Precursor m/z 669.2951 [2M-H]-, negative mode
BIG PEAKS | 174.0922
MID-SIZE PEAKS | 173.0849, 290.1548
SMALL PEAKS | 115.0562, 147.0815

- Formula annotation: C21H21NO3
- From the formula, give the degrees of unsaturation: 12
- Identify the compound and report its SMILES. c1cccc2c1C(N(C(=O)c1cccc(CC(=O)O)c1)C1CC1)CC2
- Compound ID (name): 2-{3-[cyclopropyl(2,3-dihydro-1H-inden-1-yl)carbamoyl]phenyl}acetic acid
- Which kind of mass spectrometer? Bruker timsTOF Pro 2
- Energy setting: 60 eV
- Collision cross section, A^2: 253.4
